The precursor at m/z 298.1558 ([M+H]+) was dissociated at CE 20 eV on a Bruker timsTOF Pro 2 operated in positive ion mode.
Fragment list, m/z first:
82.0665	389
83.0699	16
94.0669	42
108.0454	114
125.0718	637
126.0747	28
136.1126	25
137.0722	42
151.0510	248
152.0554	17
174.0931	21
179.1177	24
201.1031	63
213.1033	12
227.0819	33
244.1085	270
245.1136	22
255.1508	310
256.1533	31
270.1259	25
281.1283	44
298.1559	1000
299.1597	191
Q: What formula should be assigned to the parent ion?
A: C17H20N3O2+
Q: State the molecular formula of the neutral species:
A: C17H19N3O2
Q: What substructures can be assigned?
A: amide; benzene ring
Q: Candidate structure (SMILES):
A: Cn1cc(C(N)=O)cc1C(=O)Nc1ccc(C2CCC2)cc1
Q: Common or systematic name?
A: N2-(4-cyclobutylphenyl)-1-methyl-1H-pyrrole-2,4-dicarboxamide
